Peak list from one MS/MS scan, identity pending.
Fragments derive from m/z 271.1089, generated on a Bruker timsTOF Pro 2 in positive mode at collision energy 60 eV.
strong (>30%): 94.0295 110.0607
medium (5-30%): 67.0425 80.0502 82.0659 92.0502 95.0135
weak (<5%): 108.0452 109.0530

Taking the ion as [M+H]+, the neutral mass is 271.1089 - 1.0073 = 270.1016 Da.
28 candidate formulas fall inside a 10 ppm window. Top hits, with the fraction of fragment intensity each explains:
C12H15FN2O4 +0.1 ppm, 100%
C8H14N8OS +1.8 ppm, 100%
C15H14N2O3 +4.4 ppm, 100%
Rather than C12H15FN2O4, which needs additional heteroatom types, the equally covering C15H14N2O3 is selected (+4.4 ppm, RDBE 10).
The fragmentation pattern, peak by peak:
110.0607 C6H8NO+, loss of C9H7NO2
95.0135 C5H3O2+, loss of C10H12N2O
94.0295 C5H4NO+, loss of C10H11NO2
92.0502 C6H6N+, loss of C9H9NO3
82.0659 C5H8N+, loss of C10H7NO3
80.0502 C5H6N+, loss of C10H9NO3
67.0425 C4H5N+, loss of C11H10NO3
Solution: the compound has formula C15H14N2O3 and SMILES Cc1ccc(OCc2nc(-c3ccco3)oc2C)cn1.
